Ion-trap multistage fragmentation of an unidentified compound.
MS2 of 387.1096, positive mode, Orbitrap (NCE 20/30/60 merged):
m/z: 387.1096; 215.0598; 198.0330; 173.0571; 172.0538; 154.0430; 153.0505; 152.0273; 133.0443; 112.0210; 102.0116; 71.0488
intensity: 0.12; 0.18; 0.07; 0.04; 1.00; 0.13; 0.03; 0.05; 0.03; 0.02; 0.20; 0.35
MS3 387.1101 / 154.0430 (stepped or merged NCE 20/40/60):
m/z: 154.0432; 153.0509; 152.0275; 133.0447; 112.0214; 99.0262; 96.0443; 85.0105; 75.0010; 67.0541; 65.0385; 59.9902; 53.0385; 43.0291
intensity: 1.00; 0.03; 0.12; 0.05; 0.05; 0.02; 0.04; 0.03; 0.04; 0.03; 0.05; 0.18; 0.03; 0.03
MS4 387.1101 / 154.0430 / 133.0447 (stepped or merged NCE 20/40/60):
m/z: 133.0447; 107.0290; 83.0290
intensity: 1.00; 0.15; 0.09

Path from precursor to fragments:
C16H18F3N4O2S+, minus C10H10F3NO2 gives C6H8N3S+
ADDUCT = [M+H]+
FORMULA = C16H17F3N4O2S
SMILES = CC(NC(=O)Nc1nnc(C2CCCO2)s1)c1cccc(C(F)(F)F)c1
